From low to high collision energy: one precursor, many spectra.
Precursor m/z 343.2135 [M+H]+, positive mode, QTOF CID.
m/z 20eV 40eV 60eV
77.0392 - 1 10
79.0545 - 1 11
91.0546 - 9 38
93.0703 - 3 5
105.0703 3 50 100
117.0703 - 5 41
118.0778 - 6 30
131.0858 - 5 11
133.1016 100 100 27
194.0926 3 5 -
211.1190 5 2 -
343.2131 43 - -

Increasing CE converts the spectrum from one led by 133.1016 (C10H13+) to one led by 105.0703 (C8H9+).
Q: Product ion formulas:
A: 133.1016 C10H13+; 131.0858 C10H11+; 118.0778 C9H10+; 117.0703 C9H9+; 105.0703 C8H9+; 91.0546 C7H7+; 79.0545 C6H7+; 77.0392 C6H5+
Q: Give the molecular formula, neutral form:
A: C19H26N4O2
Q: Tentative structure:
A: CC(C)c1ccc(CN2CCN(c3cc(=O)n(C)c(=O)[nH]3)CC2)cc1
